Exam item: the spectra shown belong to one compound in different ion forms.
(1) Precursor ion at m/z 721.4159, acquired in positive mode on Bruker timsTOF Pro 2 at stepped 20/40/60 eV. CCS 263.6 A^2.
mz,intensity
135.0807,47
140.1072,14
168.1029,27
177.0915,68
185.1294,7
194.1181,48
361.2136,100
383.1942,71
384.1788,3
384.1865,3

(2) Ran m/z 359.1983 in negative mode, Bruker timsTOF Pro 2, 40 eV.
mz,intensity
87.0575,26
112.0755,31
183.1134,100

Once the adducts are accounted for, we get 360.2043 from 721.4159 as [2M+H]+, 360.2056 from 359.1983 as [M-H]-.
- Formula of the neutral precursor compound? C20H28N2O4
- Fragmentation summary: from the [2M+H]+ precursor, 361.2136 C20H29N2O4+; 194.1181 C11H16NO2+; 177.0915 C11H13O2+; 168.1029 C9H14NO2+; 135.0807 C9H11O+
- Proposed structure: COC(=O)CC(NC(=O)C(C)NC(=O)C1CCCC1)c1ccc(C)cc1
- What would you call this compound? methyl 3-[2-(cyclopentylformamido)propanamido]-3-(4-methylphenyl)propanoate
